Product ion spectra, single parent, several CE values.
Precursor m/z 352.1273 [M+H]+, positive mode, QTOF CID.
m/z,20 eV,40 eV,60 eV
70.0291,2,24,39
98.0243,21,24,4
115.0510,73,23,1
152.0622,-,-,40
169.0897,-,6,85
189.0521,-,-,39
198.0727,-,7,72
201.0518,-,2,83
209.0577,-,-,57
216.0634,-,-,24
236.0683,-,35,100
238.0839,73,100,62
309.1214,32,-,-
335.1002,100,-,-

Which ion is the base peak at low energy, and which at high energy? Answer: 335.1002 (C17H14F3N2O2+) and 236.0683 (C13H9F3N+), respectively.
- Annotated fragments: 335.1002 C17H14F3N2O2+; 309.1214 C16H16F3N2O+; 238.0839 C13H11F3N+; 236.0683 C13H9F3N+; 216.0634 C10H9F3NO+; 201.0518 C10H8F3O+; 198.0727 C10H10F2NO+; 115.0510 C4H7N2O2+
- Formula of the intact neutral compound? C17H16F3N3O2
- Compound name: 3-(carbamoylamino)-N-[2-(trifluoromethyl)-[1,1'-biphenyl]-4-yl]propanamide
- Elucidated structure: NC(=O)NCCC(=O)Nc1ccc(-c2ccccc2)c(C(F)(F)F)c1
